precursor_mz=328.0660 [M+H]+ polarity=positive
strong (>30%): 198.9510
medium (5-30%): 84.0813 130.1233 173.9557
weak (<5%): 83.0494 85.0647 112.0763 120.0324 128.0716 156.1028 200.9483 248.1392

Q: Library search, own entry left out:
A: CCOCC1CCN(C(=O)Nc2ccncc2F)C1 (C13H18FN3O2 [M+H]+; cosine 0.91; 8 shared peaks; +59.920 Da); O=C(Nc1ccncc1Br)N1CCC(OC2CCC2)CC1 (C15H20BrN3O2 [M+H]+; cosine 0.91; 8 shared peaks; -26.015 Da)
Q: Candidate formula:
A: C13H18BrN3O2
Q: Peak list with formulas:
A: 198.9510 C6H4BrN2O+, 130.1233 C7H16NO+, 84.0813 C5H10N+
Q: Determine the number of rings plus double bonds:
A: 6
Q: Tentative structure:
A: CCOCC1CCN(C(=O)Nc2ccncc2Br)C1
Q: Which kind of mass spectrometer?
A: Bruker timsTOF Pro 2
Q: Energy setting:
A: 40 eV
Q: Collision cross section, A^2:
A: 170.2
